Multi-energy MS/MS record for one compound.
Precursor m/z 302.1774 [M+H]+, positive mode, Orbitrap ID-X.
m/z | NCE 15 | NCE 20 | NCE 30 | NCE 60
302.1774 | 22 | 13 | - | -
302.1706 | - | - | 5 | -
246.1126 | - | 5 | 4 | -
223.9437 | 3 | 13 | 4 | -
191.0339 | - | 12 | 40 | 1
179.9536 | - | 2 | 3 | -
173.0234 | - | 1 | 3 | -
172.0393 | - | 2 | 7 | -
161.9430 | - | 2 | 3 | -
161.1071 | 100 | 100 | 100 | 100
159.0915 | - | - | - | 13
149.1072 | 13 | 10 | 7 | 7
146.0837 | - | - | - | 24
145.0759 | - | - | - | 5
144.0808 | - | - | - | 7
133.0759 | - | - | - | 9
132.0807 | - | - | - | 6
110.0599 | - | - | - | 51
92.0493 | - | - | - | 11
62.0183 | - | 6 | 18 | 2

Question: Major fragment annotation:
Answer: 161.1071 C10H13N2+, 159.0915 C10H11N2+, 149.1072 C9H13N2+, 92.0493 C6H6N+
Question: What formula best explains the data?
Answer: C16H20FN5
Question: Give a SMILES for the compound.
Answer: CCc1ncnc(NCc2cccnc2N2CCCC2)c1F
